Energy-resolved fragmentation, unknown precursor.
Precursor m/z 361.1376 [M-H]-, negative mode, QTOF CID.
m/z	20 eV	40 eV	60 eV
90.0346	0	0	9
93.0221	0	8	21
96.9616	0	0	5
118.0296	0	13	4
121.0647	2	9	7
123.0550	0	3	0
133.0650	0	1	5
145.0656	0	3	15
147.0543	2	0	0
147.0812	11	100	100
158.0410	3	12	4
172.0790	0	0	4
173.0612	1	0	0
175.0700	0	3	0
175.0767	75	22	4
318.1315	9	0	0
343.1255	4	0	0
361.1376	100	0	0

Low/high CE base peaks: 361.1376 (C19H19F2N2O3-) / 147.0812 (C10H11O-).
Q: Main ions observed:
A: 175.0767 C11H11O2-; 147.0812 C10H11O-; 145.0656 C10H9O-; 118.0296 C7H4NO-; 93.0221 C5H3NO-
Q: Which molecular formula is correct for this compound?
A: C19H20F2N2O3
Q: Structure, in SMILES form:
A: FC(F)COc1cc(CNC(=O)C2Cc3cc(C)c(C)cc3O2)ccn1
